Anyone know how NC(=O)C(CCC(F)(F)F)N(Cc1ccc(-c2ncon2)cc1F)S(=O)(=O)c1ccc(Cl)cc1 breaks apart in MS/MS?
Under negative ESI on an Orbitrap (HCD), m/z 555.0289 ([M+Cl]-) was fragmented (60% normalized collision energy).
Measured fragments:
**low abundance (up to 5%)** 154.991
**less abundant (5 to 30%)** 126.995
**abundant (over 30%)** 174.963 [C6H4ClO2S-], 111.001 [C6H4Cl-]
